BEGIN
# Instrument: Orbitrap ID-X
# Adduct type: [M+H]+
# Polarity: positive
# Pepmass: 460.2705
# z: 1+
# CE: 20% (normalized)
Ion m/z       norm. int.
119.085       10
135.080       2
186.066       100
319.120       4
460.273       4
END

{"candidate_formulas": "C27H33N5O2 (-0.4 ppm), C27H41NOS2 (+0.6 ppm), C19H37N7O4S (+1.0 ppm), C15H37N7O9 (-4.5 ppm); 48 CHNOPSFCl formulas within 5 ppm", "formula": "C27H33N5O2", "fragments": "319.120 C18H15N4O2+; 186.066 C10H8N3O+", "smiles": "Nc1c(C(=O)NCc2ccc(C(=O)NCCCC3CCCCC3)cc2)cnn1-c1ccccc1"}
